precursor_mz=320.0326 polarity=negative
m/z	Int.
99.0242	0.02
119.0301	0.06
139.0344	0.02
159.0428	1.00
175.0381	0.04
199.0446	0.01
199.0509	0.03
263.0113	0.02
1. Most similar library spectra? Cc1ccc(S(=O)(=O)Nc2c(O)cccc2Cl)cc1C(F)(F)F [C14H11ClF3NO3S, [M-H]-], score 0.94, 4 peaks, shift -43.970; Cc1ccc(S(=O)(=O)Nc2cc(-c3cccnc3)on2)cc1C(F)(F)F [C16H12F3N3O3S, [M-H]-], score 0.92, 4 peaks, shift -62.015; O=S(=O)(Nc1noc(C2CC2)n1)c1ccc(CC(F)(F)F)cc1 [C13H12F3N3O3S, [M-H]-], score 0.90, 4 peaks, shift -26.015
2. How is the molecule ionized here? [M-H]-
3. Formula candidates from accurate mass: C11H10F3N3O3S (+1.2 ppm), C8H17ClFN3O3S2 (+4.6 ppm), C13H9ClFN5O2 (-9.4 ppm); 83 CHNOPSFCl formulas within 10 ppm
4. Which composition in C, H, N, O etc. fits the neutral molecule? C11H10F3N3O3S
5. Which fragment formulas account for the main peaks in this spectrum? 159.0428 C8H6F3-; 119.0301 C8H4F-
6. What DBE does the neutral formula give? 7
7. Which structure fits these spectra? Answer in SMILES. Cc1nc(NS(=O)(=O)c2ccc(C)c(C(F)(F)F)c2)no1
8. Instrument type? Bruker timsTOF Pro 2
9. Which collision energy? 60 eV
10. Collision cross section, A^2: 165.5
